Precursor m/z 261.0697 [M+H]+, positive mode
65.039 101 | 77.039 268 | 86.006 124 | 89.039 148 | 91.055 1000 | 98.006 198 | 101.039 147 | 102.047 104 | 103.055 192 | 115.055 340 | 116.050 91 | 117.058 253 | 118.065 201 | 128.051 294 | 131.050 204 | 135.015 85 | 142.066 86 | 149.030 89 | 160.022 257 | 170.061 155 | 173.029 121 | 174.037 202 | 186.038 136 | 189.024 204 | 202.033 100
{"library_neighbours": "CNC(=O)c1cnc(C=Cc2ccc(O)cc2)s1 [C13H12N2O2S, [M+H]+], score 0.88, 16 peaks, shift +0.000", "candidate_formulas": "C13H12N2O2S (+1.8 ppm), C10H13FN2O3S (-2.6 ppm), C14H13O3P (+8.4 ppm), C15H10F2O2 (-9.5 ppm); 36 CHNOPSFCl formulas within 10 ppm", "formula": "C13H12N2O2S", "diagnostic_ions": "91.055 = benzyl/tropylium, 77.039 = phenyl", "smiles": "CNC(=O)c1cnc(C=Cc2cccc(O)c2)s1", "instrument": "Bruker timsTOF Pro 2", "collision_energy": "60 eV", "ccs": "164.1"}
